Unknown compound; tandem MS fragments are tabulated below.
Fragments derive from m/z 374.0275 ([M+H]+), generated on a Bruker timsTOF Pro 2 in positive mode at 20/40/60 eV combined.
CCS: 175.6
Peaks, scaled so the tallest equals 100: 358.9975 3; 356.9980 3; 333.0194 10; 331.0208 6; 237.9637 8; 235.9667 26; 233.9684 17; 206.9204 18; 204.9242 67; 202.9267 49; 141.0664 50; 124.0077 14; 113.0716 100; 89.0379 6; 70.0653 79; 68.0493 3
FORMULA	C14H17BrClN3O2
SMILES	CN(Cc1cc(Br)ccc1Cl)C(=O)C1CCCN1C(N)=O
